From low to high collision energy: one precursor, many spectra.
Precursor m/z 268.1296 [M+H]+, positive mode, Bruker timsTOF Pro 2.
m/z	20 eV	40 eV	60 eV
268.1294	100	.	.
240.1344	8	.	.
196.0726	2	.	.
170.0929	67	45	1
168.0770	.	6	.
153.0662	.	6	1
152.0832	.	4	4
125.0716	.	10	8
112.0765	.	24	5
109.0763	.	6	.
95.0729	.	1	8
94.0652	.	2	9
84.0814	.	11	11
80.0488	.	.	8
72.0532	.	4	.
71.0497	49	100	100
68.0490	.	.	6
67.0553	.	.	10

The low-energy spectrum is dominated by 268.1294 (C12H18N3O4+), the high-energy spectrum by 71.0497 (C4H7O+).
1. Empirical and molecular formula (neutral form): C12H17N3O4
2. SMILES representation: O=C(C1CCCO1)N1CCC(c2n[nH]c(=O)o2)CC1
